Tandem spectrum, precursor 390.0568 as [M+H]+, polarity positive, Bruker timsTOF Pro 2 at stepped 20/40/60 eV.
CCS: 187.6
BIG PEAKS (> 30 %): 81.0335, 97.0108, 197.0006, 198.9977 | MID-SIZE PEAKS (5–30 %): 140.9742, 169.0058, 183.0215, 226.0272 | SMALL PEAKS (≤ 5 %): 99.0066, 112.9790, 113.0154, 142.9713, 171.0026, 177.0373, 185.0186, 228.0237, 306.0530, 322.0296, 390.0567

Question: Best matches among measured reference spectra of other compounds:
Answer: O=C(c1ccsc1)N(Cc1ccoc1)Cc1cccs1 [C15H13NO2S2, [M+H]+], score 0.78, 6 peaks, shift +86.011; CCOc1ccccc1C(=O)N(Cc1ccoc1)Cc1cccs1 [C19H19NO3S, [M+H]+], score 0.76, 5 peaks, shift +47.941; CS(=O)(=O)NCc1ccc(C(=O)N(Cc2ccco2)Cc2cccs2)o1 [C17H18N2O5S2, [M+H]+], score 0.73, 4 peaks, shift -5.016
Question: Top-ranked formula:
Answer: C19H16ClNO4S
Question: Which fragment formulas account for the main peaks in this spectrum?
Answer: 197.0006 C9H6ClO3+; 183.0215 C9H8ClO2+; 140.9742 C6H2ClO2+; 97.0108 C5H5S+; 81.0335 C5H5O+
Question: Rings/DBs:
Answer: 12
Question: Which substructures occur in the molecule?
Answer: amide, benzene ring, furan, thiophene, aryl chloride
Question: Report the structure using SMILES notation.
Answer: O=C(c1cc(Cl)c2c(c1)OCCO2)N(Cc1ccco1)Cc1cccs1
